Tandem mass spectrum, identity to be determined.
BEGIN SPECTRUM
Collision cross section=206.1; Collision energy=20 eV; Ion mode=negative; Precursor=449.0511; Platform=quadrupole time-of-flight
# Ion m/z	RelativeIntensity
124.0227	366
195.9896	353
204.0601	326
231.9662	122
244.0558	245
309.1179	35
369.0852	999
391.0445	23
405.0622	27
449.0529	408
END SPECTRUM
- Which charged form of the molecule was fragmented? [M-H]-
- Which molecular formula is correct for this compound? C19H19ClN4O3S2
- Assigned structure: Cc1ccc(-c2nnc(SCC(=O)N(C)Cc3ccc(Cl)s3)n2CC(=O)O)cc1
